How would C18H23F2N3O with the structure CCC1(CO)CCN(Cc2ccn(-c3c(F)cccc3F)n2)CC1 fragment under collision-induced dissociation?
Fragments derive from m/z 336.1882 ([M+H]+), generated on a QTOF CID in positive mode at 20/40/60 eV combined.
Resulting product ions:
mz 120.0249 intensity 3
mz 140.0314 intensity 12
mz 153.0394 intensity 13
mz 156.1388 intensity 3
mz 166.0471 intensity 5
mz 173.0516 intensity 4
mz 193.0584 intensity 79
mz 336.1905 intensity 100
